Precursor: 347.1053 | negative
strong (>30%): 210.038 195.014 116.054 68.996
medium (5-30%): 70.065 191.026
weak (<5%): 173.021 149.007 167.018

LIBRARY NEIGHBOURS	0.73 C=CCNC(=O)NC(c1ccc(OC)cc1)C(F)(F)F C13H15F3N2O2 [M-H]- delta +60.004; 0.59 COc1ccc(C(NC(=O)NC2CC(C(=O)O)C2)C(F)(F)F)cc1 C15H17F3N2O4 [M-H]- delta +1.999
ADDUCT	[M-H]-
NEUTRAL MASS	348.1119
FORMULA	C15H19F3N2O2S
NAME	3-methyl-3-(thiolan-3-yl)-1-[2,2,2-trifluoro-1-(4-methoxyphenyl)ethyl]urea
SMILES	COc1ccc(C(NC(=O)N(C)C2CCSC2)C(F)(F)F)cc1
INSTRUMENT	Bruker timsTOF Pro 2
COLLISION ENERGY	40 eV
CCS	180.6
